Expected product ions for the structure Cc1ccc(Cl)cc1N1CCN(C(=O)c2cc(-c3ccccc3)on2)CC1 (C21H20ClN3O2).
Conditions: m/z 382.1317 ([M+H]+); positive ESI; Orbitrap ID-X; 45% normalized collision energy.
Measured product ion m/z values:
big peaks (above 30% of base peak) at m/z 105.0333 / 168.0574 [C9H11ClN+] / 190.0497 / 241.0971 [C14H13N2O2+] / 339.0891 [C19H16ClN2O2+].
mid-size peaks (5-30%) at m/z 133.0884 [C9H11N+] / 215.0816 [C12H11N2O2+] / 237.0789 [C12H14ClN2O+].
